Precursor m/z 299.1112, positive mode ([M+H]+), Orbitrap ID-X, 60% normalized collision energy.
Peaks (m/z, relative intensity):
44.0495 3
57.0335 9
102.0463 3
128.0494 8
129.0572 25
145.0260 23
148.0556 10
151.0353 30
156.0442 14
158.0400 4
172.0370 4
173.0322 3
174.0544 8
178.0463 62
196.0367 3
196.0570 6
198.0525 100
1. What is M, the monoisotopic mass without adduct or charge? 298.1041
2. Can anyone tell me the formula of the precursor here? C13H14F3N4O+
3. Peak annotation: 145.0260 C7H4F3+; 57.0335 C3H5O+
4. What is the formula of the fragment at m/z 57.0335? C3H5O+
5. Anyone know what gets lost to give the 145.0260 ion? C6H10N4O
6. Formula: C13H13F3N4O
7. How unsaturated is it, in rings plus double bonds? 8
8. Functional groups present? amide, benzene ring, trifluoromethyl
9. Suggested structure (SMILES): CCC(=O)NCc1cn(-c2cccc(C(F)(F)F)c2)nn1
10. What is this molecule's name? N-({1-[3-(trifluoromethyl)phenyl]-1H-1,2,3-triazol-4-yl}methyl)propanamide
